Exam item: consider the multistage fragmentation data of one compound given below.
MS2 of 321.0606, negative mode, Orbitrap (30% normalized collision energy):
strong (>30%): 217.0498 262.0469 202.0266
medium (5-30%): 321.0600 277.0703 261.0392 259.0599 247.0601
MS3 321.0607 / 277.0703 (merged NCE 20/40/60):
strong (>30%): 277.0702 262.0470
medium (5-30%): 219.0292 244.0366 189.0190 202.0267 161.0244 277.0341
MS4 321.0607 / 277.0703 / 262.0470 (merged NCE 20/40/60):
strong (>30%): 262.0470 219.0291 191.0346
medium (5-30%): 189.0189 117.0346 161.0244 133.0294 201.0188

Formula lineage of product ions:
C15H13O8-, minus CO2 gives C14H13O6-, minus CH3 gives C13H10O6-
- Adduct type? [M-H]-
- Formula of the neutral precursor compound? C15H14O8
- Identify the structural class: Benzopyrans / 1-benzopyrans
- Proposed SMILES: COC(=O)c1c(O)c(O)cc2oc3c(c(=O)c12)COC(C)(O)C3
